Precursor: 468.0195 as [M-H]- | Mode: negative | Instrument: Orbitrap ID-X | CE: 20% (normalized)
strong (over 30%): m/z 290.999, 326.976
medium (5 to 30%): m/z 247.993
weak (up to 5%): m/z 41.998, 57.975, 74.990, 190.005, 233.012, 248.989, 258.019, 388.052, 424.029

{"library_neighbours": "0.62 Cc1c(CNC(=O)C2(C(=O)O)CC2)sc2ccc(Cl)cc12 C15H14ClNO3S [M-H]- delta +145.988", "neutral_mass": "469.0266", "formula": "C19H17Cl2N3O5S", "fragments": "388.052 C18H15ClN3O3S-, 41.998 CNO-", "class": "Organic acids and derivatives > Carboxylic acids and derivatives > Amino acids, peptides, and analogues", "name": "dicloxacillin", "smiles": "Cc1onc(-c2c(Cl)cccc2Cl)c1C(=O)NC1C(=O)N2C1SC(C)(C)C2C(=O)O"}
